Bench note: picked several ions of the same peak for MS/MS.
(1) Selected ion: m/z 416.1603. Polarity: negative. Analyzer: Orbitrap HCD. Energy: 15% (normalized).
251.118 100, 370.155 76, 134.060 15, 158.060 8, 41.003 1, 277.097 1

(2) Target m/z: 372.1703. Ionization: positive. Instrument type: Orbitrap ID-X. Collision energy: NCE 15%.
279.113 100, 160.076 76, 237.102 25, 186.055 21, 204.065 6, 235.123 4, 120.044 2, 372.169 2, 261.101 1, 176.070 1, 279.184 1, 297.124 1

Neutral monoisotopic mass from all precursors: 371.1621 from 416.1603 as [M+HCOO]-; 371.1630 from 372.1703 as [M+H]+.
formula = C23H21N3O2
fragments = from the [M+H]+ precursor, 279.113 C17H15N2O2+, 237.102 C15H13N2O+, 235.123 C16H15N2+, 186.055 C11H8NO2+, 160.076 C10H10NO+
smiles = CC1(CC(=O)Nc2ccccc2)Nc2ccccc2C(=O)N1c1ccccc1
